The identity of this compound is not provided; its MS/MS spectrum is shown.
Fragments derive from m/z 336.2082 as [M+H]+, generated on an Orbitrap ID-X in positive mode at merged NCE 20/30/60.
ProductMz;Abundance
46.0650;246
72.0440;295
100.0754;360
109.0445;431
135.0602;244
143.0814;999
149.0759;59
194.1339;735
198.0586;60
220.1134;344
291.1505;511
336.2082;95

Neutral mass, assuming [M+H]+: 336.2082 - 1.0073 = 335.2009 Da.
11 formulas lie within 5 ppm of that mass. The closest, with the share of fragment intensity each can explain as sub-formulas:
C18H26FN3O2 +0.1 ppm, 99%
C15H27F2N3O3 -3.4 ppm, 56%
C11H23F2N9O +4.7 ppm, 56%
The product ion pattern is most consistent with C18H26FN3O2 (mass error +0.1 ppm, RDBE 7).
Peak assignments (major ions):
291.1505 C16H20FN2O2+, loss of dimethylamine or ethylamine (C2H7N)
220.1134 C13H15FNO+, loss of C5H12N2O
194.1339 C12H17FN+, loss of C6H10N2O2
143.0814 C6H11N2O2+, loss of C12H16FN
135.0602 C9H8F+, loss of C9H19N3O2
109.0445 C7H6F+, loss of C11H21N3O2; fluorobenzyl
100.0754 C5H10NO+, loss of C13H17FN2O
72.0440 C3H6NO+, loss of C15H21FN2O
46.0650 C2H8N+, loss of C16H19FN2O2
Substructure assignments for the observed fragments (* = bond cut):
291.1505 *C(=O)CCNC(=O)N1CCC(Cc2cccc(F)c2)CC1
220.1134 *C(=O)N1CCC(Cc2cccc(F)c2)CC1
194.1339 *N1CCC(Cc2cccc(F)c2)CC1
143.0814 *C(=O)NCCC(=O)N(C)C
Verdict: CN(C)C(=O)CCNC(=O)N1CCC(Cc2cccc(F)c2)CC1 (formula C18H26FN3O2).
